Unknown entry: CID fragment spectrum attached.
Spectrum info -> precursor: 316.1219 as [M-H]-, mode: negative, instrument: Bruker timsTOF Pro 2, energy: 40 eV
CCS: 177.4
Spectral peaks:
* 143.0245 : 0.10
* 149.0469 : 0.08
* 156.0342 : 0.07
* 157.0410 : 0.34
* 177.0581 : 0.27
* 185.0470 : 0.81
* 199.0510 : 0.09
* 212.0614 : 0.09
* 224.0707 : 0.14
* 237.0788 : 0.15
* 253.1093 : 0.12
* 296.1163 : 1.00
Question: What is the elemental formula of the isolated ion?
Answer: C15H15FN5O2-
Question: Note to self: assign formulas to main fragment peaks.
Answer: 296.1163 C15H14N5O2-, 185.0470 C9H5N4O-, 157.0410 C9H5N2O-
Question: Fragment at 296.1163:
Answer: C15H14N5O2-
Question: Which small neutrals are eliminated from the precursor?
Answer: FH (hydrogen fluoride) to 296.1163
Question: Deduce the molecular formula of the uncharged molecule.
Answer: C15H16FN5O2
Question: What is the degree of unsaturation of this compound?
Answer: 10
Question: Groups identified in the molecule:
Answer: amide; lactam; benzene ring; aryl fluoride
Question: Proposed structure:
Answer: O=C1CCCCC(C(=O)Nc2ccc(-c3nc[nH]n3)cc2F)N1
